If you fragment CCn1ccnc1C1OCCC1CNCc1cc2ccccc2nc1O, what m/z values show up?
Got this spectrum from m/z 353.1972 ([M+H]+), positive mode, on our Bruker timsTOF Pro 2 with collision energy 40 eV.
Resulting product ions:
"Mass","norm. int.","assignment"
"187.087","4","C11H11N2O+"
"179.118","11","C10H15N2O+"
"167.118","84","C9H15N2O+"
"158.060","100","C10H8NO+"
"149.108","9","C9H13N2+"
"137.108","12","C8H13N2+"
"136.100","5","C8H12N2+"
"130.066","16","C9H8N+"
CCS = 186.4
